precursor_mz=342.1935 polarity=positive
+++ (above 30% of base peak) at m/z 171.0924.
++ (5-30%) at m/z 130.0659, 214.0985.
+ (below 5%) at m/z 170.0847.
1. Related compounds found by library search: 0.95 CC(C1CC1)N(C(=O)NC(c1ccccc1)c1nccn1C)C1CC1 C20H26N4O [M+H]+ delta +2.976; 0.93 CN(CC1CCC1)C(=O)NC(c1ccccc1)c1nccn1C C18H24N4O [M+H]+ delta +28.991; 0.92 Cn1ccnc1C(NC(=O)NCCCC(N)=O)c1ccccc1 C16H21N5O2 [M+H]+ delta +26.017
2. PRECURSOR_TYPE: [M+H]+
3. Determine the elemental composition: C18H23N5O2
4. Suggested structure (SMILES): CC(=O)N1CCN(C(=O)NC(c2ccccc2)c2nccn2C)CC1
5. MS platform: Bruker timsTOF Pro 2
6. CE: 40 eV
7. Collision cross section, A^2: 175.2
